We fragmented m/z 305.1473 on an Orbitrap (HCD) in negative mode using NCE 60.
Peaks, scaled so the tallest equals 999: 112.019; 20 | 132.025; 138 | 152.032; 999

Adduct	[M-H]-
Formula	C17H20F2N2O
Fragments	152.032 C8H4F2N-; 132.025 C8H3FN-
Smiles	c1c(F)cc2[nH]c(C(=O)NC3CCC(C)(C)CC3)cc2c1F
